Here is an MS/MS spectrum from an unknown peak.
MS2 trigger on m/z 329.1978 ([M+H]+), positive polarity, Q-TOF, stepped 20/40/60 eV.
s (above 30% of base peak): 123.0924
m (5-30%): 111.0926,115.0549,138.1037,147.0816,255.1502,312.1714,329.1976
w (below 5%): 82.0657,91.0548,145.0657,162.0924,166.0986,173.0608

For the [M+H]+ case the neutral comes to 329.1978 - 1.0073 = 328.1905 Da.
Elemental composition C18H24N4O2 (+1.8 ppm, RDBE 9), picked from 29 formulas within 10 ppm.
The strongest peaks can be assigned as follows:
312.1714 C18H22N3O2+, loss of ammonia (H3N)
147.0816 C10H11O+, loss of C8H14N4O
145.0657 C10H9O+, loss of C8H16N4O
138.1037 C7H12N3+, loss of C11H13NO2
123.0924 C7H11N2+, loss of C11H14N2O2
115.0549 C9H7+, loss of C9H18N4O2
111.0926 C6H11N2+, loss of C12H14N2O2
Matched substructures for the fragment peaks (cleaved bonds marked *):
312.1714 *C1(C(=O)NCc2c(C)nn(C)c2C)CCc2c(OC)cccc21
147.0816 *C1(*)CCc2c(OC)cccc21
145.0657 *C1(*)CCc2c(OC)cccc21
138.1037 *NCc1c(C)nn(C)c1C
The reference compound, COc1cccc2c1CCC2(N)C(=O)NCc1c(C)nn(C)c1C, has the formula C18H24N4O2.
Can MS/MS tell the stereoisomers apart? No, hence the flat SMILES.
